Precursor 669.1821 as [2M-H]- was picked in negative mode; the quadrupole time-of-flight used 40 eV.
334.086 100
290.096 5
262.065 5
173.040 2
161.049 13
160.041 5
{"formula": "C15H17N3O4S", "smiles": "S(=O)(=O)(c1cn(CC)c(C)n1)N1CCc2cc(C(=O)O)ccc21"}
